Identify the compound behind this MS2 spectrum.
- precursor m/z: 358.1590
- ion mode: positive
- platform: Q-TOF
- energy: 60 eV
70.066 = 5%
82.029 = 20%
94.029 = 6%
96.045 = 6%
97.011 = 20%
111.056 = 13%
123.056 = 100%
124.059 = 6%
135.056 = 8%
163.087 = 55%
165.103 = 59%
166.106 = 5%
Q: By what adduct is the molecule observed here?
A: [M+H]+
Q: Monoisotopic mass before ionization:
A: 357.1511
Q: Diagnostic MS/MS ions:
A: 70.066 = pyrrolinium (proline/pyrrolidine immonium)
Q: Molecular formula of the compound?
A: C19H23N3O2S
Q: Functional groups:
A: amide; aniline nitrogen; pyridine; pyrrolidine; thiophene
Q: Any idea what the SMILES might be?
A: C1CN(C(=O)Cc2cccs2)CC1Oc1cccnc1N1CCCC1
